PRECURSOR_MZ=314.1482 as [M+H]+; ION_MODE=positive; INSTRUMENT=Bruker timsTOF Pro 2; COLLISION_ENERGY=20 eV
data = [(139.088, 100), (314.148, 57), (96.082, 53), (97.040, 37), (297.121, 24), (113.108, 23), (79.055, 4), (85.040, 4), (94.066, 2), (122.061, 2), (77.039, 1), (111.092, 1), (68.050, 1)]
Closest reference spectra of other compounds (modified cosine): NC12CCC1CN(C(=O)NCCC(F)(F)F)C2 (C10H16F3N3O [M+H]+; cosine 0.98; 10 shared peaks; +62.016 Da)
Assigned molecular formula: C15H18F3N3O
Label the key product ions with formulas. 297.121 C15H16F3N2O+, 139.088 C7H11N2O+, 113.108 C6H13N2+, 97.040 C4H5N2O+, 96.082 C6H10N+, 85.040 C3H5N2O+, 79.055 C6H7+
Functional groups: primary amine; urea; benzene ring; pyrrolidine; aryl fluoride
Structure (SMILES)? NC12CCC1CN(C(=O)NCCc1cc(F)c(F)c(F)c1)C2
Give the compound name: rac-(1R,5S)-1-amino-N-[2-(3,4,5-trifluorophenyl)ethyl]-3-azabicyclo[3.2.0]heptane-3-carboxamide
